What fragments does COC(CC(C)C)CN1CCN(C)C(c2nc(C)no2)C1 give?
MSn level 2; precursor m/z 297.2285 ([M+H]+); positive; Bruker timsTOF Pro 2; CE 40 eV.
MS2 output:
213.197 <14> 198.174 <6> 181.171 <22> 170.155 <4> 166.147 <3>
138.129 <3> 124.101 <17> 111.093 <5> 98.085 <100> 97.077 <40>
83.061 <5> 82.066 <3>
